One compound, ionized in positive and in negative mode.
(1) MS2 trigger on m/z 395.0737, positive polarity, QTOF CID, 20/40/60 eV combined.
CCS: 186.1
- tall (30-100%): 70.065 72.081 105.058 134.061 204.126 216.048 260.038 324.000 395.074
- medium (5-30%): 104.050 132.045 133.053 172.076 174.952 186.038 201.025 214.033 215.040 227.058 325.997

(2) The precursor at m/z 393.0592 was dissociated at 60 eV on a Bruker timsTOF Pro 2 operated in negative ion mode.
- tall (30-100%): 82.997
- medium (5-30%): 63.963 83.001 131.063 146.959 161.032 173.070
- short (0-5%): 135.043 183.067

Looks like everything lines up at 394.0664 from 395.0737 as [M+H]+; 394.0665 from 393.0592 as [M-H]- neutral.
Formula: C17H18N2O5S2
Fragments: from the [M-H]- precursor, 173.070 C10H9N2O-, 146.959 C4H3O2S2-, 131.063 C8H7N2-, 82.997 C4H3S-, 63.963 O2S-
Smiles: Cc1cccc(C(=O)N2CCCC2)c1NS(=O)(=O)c1csc(C(=O)O)c1
